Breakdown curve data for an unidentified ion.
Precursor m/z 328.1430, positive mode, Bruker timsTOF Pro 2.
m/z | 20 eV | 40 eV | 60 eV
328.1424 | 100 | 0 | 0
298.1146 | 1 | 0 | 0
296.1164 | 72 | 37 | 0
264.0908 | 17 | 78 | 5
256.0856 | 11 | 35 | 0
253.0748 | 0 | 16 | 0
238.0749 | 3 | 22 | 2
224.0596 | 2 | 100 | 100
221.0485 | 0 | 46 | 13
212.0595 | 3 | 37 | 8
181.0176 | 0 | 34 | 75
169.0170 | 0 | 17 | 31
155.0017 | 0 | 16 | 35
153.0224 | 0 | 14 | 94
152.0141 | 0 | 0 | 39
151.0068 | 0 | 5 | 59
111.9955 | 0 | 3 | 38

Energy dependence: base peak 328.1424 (C15H23ClN3O3+) at low CE -> 224.0596 (C10H11ClN3O+) at high CE.
1. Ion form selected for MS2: [M+H]+
2. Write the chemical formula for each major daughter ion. 296.1164 C14H19ClN3O2+; 264.0908 C13H15ClN3O+; 256.0856 C11H15ClN3O2+; 253.0748 C12H14ClN2O2+; 238.0749 C11H13ClN3O+; 224.0596 C10H11ClN3O+; 221.0485 C11H10ClN2O+; 212.0595 C9H11ClN3O+
3. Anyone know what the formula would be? C15H22ClN3O3
4. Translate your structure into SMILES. COCC1CC(OC)CN1c1ncc(C(=O)N(C)C)cc1Cl
